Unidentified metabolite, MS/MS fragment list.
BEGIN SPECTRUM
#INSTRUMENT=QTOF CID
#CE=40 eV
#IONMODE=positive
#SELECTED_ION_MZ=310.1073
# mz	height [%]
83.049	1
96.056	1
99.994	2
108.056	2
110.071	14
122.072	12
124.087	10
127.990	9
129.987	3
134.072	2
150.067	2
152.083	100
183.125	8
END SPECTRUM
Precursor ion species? [M+H]+. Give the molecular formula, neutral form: C13H16ClN5O2. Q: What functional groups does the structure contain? amide; aryl chloride. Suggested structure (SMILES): CN(CC1OCCC1c1ncn[nH]1)C(=O)c1cc(Cl)c[nH]1.
